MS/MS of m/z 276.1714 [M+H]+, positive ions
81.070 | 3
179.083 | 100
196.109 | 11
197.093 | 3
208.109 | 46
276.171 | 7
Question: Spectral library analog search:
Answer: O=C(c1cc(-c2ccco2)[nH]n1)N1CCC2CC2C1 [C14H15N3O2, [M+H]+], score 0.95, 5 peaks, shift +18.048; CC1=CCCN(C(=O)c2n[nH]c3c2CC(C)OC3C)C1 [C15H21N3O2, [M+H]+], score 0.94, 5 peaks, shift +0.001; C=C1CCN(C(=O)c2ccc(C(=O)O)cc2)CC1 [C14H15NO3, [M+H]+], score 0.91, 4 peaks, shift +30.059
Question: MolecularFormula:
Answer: C15H21N3O2
Question: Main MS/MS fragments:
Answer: 208.109 C10H14N3O2+, 196.109 C9H14N3O2+, 179.083 C9H11N2O2+
Question: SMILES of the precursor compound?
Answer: CC1=CCN(C(=O)c2n[nH]c3c2CC(C)OC3C)CC1
Question: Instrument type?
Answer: Bruker timsTOF Pro 2
Question: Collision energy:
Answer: 20 eV
Question: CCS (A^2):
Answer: 165.9
